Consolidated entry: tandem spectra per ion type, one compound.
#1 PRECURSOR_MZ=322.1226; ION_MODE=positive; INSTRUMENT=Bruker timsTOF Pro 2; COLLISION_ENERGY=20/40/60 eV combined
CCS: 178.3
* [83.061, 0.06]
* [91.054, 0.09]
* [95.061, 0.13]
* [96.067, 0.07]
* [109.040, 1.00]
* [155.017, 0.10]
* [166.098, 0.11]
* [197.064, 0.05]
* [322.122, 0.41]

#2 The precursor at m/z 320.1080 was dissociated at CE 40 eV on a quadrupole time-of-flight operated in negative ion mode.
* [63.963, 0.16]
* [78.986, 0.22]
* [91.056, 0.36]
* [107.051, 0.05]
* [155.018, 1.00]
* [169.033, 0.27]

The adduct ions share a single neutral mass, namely 321.1153 from 322.1226 as [M+H]+; 321.1153 from 320.1080 as [M-H]-.
Best-fit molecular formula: C15H19N3O3S. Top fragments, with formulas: from the [M-H]- precursor, 169.033 C8H9O2S-; 155.018 C7H7O2S-; 91.056 C7H7-; 78.986 CH3O2S-; 63.963 O2S-. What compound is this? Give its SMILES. Cc1ccc(S(=O)(=O)CC(C)NC(=O)c2ccnn2C)cc1.
